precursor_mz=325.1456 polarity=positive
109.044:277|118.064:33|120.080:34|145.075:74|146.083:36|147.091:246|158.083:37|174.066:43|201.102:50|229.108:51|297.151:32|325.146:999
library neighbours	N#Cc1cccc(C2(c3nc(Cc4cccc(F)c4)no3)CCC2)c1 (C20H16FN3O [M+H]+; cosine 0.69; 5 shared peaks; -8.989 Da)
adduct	[M+H]+
neutral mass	324.1386
formula	C18H17FN4O
fragments	297.151 C17H18FN4+, 229.108 C12H13N4O+, 120.080 C8H10N+, 118.064 C8H8N+, 109.044 C7H6F+
neutral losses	CO (carbon monoxide) to 297.151
diagnostic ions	109.044 = fluorobenzyl
rdbe	12
smiles	Cc1cccc(Nc2nc(=O)c(Cc3ccc(F)cc3)n[nH]2)c1C
instrument	Orbitrap ID-X
collision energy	NCE 20/45/60 merged
